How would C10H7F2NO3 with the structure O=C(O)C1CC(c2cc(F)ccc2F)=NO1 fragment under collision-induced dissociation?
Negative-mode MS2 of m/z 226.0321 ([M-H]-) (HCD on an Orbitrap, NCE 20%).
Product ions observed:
43.0185:100[C2H3O-] 68.0137:45[C3H2NO-] 41.0029:43[C2HO-] 113.0204:31[C6H3F2-] 138.0155:6[C7H2F2N-] 136.0198:3 162.0354:3[C9H5FNO-] 50.0031:3[C3N-]
